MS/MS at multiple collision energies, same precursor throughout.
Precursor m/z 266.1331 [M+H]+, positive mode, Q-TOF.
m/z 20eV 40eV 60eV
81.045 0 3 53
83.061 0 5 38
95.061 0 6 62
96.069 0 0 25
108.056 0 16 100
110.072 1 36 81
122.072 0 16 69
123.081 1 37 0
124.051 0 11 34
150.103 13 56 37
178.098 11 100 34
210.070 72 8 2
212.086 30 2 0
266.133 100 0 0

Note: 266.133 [C13H20N3OS+] is the top peak at low CE, replaced by 108.056 [C5H6N3+] once the energy is high.
Q: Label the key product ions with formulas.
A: 212.086 C9H14N3OS+; 210.070 C9H12N3OS+; 178.098 C9H12N3O+; 150.103 C8H12N3+; 124.051 C5H6N3O+; 122.072 C6H8N3+; 110.072 C5H8N3+; 108.056 C5H6N3+
Q: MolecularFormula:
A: C13H19N3OS
Q: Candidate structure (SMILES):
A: CC=CCSC1CCCN(c2cnn(C)c2)C1=O
